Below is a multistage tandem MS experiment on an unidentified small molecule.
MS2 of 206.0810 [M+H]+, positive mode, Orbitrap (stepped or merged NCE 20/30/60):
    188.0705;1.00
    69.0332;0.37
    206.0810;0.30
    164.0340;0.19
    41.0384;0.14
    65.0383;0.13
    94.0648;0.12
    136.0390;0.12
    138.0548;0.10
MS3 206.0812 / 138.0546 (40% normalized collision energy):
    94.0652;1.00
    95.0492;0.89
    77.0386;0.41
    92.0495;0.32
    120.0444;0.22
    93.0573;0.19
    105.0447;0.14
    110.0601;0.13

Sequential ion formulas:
C11H12NO3+, minus C4H4O gives C7H8NO2+
Composition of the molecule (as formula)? C11H11NO3. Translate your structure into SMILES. O=C(O)c1cccc(NC(=O)C2CC2)c1.
